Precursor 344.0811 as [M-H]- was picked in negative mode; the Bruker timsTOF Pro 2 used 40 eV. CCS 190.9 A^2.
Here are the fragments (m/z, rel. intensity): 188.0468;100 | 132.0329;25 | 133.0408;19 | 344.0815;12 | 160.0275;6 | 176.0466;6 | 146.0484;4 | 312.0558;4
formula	C17H16ClN3O3
smiles	COC(CNC(=O)c1ccc2[nH]c(=O)[nH]c2c1)c1cccc(Cl)c1
name	N-[2-(3-chlorophenyl)-2-methoxyethyl]-2-oxo-2,3-dihydro-1H-1,3-benzodiazole-5-carboxamide
